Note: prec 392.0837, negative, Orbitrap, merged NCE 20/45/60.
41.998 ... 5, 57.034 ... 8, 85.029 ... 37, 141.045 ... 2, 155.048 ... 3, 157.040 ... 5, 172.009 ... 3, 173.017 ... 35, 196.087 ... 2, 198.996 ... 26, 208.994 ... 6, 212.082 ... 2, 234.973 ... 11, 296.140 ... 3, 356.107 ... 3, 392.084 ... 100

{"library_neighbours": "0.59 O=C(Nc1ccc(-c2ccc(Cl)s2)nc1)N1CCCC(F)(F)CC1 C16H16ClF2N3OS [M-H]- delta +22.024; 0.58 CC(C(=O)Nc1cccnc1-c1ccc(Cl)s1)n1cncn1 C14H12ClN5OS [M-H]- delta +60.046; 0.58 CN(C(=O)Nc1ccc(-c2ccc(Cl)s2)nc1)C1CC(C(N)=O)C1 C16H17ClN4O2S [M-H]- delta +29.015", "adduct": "[M-H]-", "formula": "C18H20ClN3O3S", "fragments": "198.996 C10H3N2OS-, 173.017 C9H5N2S-, 85.029 C4H5O2-", "rdbe": "10", "smiles": "CC1CN(C(=O)Nc2cccnc2-c2ccc(Cl)s2)CC2(CCOC2)O1"}
